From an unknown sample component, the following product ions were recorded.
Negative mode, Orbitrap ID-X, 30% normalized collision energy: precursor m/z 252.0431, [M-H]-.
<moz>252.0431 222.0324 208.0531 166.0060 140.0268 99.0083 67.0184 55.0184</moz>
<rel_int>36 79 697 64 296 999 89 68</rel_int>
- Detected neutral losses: CH2O (formaldehyde) to 222.0324; CO2 (carbon dioxide) to 208.0531
- what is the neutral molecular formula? C12H12ClNO3
- Structure, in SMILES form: N1(c2cc(Cl)ccc2C)CC(C(=O)O)CC1=O
